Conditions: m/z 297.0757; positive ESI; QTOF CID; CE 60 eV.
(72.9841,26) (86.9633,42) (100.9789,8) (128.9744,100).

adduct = [M+H]+
formula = C12H13ClN4O3
precursor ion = C12H14ClN4O3+
fragments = 128.9744 C5H2ClO2+; 100.9789 C4H2ClO+; 72.9841 C3H2Cl+
smiles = Nc1nnc(C2CCCN(C(=O)c3ccoc3Cl)C2)o1
